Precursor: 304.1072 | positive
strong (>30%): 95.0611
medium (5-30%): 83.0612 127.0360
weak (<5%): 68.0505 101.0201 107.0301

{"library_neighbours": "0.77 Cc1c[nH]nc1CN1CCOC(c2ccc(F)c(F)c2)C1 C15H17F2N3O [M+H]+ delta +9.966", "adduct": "[M+H]+", "formula": "C13H13F4N3O", "smiles": "Cn1nccc1CNCc1c(F)cccc1OC(F)(F)F", "instrument": "Bruker timsTOF Pro 2", "collision_energy": "60 eV", "ccs": "160.8"}
